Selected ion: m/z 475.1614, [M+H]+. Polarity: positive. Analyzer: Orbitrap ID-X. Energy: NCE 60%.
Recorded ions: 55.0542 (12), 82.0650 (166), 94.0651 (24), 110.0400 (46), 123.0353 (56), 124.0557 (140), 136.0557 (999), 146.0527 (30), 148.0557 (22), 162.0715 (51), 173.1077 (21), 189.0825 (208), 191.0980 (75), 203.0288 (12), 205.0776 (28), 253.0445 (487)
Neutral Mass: 474.1537
Precursor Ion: C23H25F2N4O3S+
Formula: C23H24F2N4O3S
Rdbe: 13
Groups: amide, sulfonamide, benzene ring, piperidine, pyrazole, aryl fluoride
Smiles: Cc1nn(-c2ccc(F)cc2)c(C)c1S(=O)(=O)N1CCC(C(=O)Nc2ccccc2F)CC1
